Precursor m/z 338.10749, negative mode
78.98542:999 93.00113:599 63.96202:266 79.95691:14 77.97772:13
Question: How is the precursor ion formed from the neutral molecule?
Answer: [M-H]-
Question: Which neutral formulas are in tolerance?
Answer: C14H15F2N5O3 (+1.4 ppm), C16H21NO5S (+2.1 ppm), C18H18N3O2P (+3.3 ppm), C9H16ClF2N9O (+3.9 ppm); 29 CHNOPSFCl formulas within 5 ppm
Question: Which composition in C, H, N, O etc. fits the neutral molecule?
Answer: C16H21NO5S
Question: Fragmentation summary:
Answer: 93.00113 C2H5O2S-, 78.98542 CH3O2S-, 63.96202 O2S-
Question: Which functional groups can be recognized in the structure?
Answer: carboxylic acid; amide; sulfone; benzene ring
Question: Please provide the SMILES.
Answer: CS(=O)(=O)CCc1ccc(NC(=O)C2(C(=O)O)CCCC2)cc1
Question: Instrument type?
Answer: Orbitrap ID-X
Question: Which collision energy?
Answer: NCE 60%
